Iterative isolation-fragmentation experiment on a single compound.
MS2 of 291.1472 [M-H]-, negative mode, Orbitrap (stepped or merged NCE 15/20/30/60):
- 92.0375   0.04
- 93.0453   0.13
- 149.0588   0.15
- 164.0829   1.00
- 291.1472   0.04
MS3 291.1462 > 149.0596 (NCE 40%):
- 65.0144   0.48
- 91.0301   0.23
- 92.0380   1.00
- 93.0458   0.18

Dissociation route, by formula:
C14H19N4O3- -(C7H12NO2)-> C7H7N3O-
Question: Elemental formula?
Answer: C14H20N4O3
Question: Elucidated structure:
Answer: CN(C)C(=O)c1cc(NC(=O)NC2(C)CCOC2)ccn1
